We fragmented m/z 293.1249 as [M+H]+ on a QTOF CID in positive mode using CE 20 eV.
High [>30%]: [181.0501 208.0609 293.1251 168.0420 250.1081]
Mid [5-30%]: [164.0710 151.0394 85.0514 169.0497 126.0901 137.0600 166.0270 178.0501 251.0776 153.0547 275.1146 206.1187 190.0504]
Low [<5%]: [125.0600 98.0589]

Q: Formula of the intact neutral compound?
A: C13H16N4O4
Q: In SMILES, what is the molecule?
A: CCCn1nnnc1COc1ccc(C(=O)O)cc1OC
